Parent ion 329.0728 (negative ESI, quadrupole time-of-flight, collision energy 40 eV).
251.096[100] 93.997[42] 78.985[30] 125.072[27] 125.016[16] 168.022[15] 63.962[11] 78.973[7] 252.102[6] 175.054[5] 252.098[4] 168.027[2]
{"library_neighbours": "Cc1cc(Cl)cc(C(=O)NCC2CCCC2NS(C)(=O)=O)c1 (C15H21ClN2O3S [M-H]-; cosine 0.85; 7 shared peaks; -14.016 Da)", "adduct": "[M-H]-", "formula": "C14H19ClN2O3S", "precursor_ion": "C14H18ClN2O3S-", "smiles": "Cc1ccc(C(=O)NCC2CCN(S(C)(=O)=O)C2)cc1Cl"}
